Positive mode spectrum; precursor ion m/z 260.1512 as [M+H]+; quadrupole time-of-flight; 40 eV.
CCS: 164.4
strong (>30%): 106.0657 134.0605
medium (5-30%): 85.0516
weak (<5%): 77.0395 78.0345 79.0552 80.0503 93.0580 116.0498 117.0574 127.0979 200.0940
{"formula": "C13H17N5O", "groups": "amide; pyridine", "smiles": "CC(C)n1ncnc1NC(=O)CCc1ccncc1", "name": "N-[1-(propan-2-yl)-1H-1,2,4-triazol-5-yl]-3-(pyridin-4-yl)propanamide"}
